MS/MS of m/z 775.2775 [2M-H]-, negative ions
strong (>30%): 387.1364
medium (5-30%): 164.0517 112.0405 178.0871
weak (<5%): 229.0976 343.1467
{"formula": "C20H21FN2O5", "smiles": "Cc1oc(CN(C)C(=O)CCN2C(=O)CCc3cc(F)ccc32)cc1C(=O)O", "instrument": "Bruker timsTOF Pro 2", "collision_energy": "20/40/60 eV combined", "ccs": "268.4"}
